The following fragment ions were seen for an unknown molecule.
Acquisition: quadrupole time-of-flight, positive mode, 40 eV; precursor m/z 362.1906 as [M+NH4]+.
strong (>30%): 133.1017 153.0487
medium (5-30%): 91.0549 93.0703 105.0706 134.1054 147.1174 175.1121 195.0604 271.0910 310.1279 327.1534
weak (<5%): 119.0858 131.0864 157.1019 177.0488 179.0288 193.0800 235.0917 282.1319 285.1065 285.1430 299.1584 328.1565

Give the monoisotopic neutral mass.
344.1558
Fragment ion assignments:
327.1534 C19H23N2OS+, 153.0487 C7H9N2S+, 133.1017 C10H13+
Formula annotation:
C19H24N2O2S
What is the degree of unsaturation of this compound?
9
Which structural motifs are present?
amide, alcohol, nitrile, thiophene
What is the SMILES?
CCc1cc(C#N)c(NC(=O)CC23CC4CC(CC(O)(C4)C2)C3)s1
